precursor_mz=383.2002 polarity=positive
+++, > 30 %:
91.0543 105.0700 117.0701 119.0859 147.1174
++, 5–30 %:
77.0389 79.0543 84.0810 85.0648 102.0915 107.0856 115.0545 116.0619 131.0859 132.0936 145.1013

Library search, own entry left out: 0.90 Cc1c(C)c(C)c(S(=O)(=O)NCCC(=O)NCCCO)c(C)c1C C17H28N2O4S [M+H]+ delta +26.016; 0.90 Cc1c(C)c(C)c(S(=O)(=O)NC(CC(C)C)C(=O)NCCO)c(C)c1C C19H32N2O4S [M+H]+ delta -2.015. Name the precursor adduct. [M+H]+. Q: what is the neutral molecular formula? C19H30N2O4S. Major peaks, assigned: 147.1174 C11H15+, 132.0936 C10H12+, 102.0915 C5H12NO+, 85.0648 C5H9O+, 84.0810 C5H10N+. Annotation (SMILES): Cc1c(C)c(C)c(S(=O)(=O)NCCC(=O)NC2CCOC2C)c(C)c1C. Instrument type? Bruker timsTOF Pro 2. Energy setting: 60 eV. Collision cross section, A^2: 192.7.
